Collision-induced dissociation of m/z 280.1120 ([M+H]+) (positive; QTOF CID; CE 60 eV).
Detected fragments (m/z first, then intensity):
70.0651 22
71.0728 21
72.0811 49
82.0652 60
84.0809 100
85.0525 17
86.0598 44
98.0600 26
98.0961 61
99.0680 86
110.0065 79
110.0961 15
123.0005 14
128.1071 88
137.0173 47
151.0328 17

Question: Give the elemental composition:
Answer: C13H17N3O2S
Question: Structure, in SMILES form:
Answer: CCC1CN(CC(=O)Nc2sccc2C#N)CCO1
